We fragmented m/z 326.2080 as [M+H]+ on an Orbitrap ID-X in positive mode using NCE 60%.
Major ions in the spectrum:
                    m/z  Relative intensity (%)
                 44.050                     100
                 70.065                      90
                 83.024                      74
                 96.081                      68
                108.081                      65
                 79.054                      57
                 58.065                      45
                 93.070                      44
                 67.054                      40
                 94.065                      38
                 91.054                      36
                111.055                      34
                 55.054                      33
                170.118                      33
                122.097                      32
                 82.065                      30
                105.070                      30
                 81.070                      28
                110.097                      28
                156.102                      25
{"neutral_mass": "325.2002", "precursor_ion": "C16H28N3O4+", "fragments": "108.081 C7H10N+; 96.081 C6H10N+; 93.070 C7H9+; 83.024 C3H3N2O+; 79.054 C6H7+; 70.065 C4H8N+; 58.065 C3H8N+; 44.050 C2H6N+", "formula": "C16H27N3O4", "rdbe": "5", "groups": "alcohol, tertiary amine, piperidine", "smiles": "O1CCCC(c2nc(C)no2)C1C1CCN(CC(O)CO)CC1"}
